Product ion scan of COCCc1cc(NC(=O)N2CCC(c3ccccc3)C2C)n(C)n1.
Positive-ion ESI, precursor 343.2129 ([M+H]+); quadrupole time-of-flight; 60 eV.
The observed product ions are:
MZ                 Relative intensity
=====================================
80.0502            5
81.0451            7
83.0246            9
91.0547            18
95.0611            8
105.0454           4
105.0707           7
107.0609           5
115.0552           8
117.0708           15
122.0721           4
123.0563           5
130.0783           7
131.0860           4
132.0563           4
135.0435           5
145.0996           7
146.0989           4
150.0673           100
160.1130           4
Collision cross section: 192.0
